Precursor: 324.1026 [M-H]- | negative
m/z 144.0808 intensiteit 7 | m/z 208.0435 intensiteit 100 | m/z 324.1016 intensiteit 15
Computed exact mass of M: 325.1096. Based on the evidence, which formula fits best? C14H19N3O4S. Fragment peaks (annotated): 208.0435 C10H10NO2S-, 144.0808 C10H10N-. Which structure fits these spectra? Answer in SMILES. CNC(=O)C(CO)NS(=O)(=O)c1c(C)n(C)c2ccccc12. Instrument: Bruker timsTOF Pro 2. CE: 20 eV. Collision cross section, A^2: 184.6.
